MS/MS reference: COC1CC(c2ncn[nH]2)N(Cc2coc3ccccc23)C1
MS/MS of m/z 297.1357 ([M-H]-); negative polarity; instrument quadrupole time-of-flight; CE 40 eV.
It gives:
Strong, over 30%:
94.041 [C4H4N3-]; 133.052 [C6H5N4-]; 134.036 [C6H4N3O-]; 158.062 [C10H8NO-]; 184.077 [C12H10NO-]
Medium, 5 to 30%:
106.041 [C5H4N3-]; 117.035 [C8H5O-]; 119.050 [C8H7O-]; 120.057 [C6H6N3-]; 122.036 [C5H4N3O-]; 123.044; 145.051 [C7H5N4-]
CCS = 173.2
